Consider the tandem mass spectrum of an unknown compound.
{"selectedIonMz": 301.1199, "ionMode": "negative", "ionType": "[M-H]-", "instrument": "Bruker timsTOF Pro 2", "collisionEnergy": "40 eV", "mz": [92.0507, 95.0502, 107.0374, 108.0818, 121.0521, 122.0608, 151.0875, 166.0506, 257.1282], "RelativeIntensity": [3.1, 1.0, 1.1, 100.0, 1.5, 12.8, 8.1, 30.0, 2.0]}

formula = C16H18N2O4
smiles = CC(C)c1[nH]ccc1C(=O)N1CCc2occc2C1C(=O)O
